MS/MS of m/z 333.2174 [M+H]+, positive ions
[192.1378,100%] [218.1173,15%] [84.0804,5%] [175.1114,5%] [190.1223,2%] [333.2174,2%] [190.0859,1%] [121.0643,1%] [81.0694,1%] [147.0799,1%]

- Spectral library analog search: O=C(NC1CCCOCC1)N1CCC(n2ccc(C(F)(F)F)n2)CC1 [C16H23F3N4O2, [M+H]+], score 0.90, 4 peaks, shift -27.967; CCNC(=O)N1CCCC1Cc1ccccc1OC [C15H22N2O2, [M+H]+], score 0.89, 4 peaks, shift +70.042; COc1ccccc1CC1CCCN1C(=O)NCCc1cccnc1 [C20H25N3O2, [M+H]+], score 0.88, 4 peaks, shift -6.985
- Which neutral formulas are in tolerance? C19H28N2O3 (+0.4 ppm), C17H30F2N2S (+1.0 ppm), C14H28F4N2O2 (+4.3 ppm); 9 CHNOPSFCl formulas within 5 ppm
- Neutral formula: C19H28N2O3
- Annotated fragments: 218.1173 C13H16NO2+; 192.1378 C12H18NO+; 84.0804 C5H10N+
- What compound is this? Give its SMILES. COc1cccc(C2CCN(C(=O)NC3CCC(O)CC3)CC2)c1
- Instrument: Orbitrap ID-X
- Which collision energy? NCE 30
